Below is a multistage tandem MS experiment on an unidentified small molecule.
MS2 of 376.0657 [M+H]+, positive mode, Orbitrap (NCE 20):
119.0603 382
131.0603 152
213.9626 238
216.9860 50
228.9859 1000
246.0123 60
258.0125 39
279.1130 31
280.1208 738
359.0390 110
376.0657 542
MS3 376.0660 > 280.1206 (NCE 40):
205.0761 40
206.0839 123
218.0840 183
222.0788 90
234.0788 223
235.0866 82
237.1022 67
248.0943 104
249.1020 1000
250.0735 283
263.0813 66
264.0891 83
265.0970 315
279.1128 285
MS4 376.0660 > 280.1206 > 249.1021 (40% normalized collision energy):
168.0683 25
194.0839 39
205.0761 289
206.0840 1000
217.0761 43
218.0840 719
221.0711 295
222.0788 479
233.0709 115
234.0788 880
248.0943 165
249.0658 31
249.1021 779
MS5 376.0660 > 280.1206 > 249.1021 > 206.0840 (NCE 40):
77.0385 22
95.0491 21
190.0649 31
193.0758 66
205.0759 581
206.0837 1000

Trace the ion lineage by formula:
C17H19BrN3O2+ -(BrH3N)-> C17H16N2O2+ -(CH3O)-> C16H13N2O+ -(C2H3O)-> C14H10N2+
What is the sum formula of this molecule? C17H18BrN3O2
Predicted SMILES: COc1cc(Br)cc(CNCc2nc3ccccc3[nH]2)c1OC
